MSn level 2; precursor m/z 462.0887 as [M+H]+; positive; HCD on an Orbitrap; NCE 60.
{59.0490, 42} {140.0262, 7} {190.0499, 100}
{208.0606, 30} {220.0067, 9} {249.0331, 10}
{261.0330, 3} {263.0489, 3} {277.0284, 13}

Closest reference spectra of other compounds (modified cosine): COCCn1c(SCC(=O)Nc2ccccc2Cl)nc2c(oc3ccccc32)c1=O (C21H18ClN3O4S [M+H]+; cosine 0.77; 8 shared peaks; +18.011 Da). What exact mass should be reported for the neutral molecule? 461.0812. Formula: C21H20ClN3O5S. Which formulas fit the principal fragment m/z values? 249.0331 C11H9N2O3S+, 220.0067 C10H6NO3S+, 140.0262 C7H7ClN+, 59.0490 C3H7O+. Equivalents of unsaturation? 13. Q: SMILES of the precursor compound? COCCn1c(SCC(=O)Nc2ccccc2Cl)nc2cc(C(=O)OC)ccc2c1=O.
